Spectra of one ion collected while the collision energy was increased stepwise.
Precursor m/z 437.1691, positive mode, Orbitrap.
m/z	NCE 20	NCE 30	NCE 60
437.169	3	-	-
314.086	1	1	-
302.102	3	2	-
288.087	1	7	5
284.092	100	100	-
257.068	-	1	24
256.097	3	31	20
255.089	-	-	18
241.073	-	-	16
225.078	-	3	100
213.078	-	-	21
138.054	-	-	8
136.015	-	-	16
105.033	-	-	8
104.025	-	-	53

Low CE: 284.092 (C16H14NO4+) most intense. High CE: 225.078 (C14H11NO2+) most intense.
How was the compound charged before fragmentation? [M+H]+
Product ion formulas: 284.092 C16H14NO4+, 256.097 C15H14NO3+, 255.089 C15H13NO3+, 241.073 C14H11NO3+, 225.078 C14H11NO2+, 213.078 C13H11NO2+, 104.025 C7H4O+
Empirical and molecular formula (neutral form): C24H24N2O6
What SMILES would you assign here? COc1ccc(OC)c(NC(=O)c2ccc(C(=O)Nc3cc(OC)ccc3OC)cc2)c1
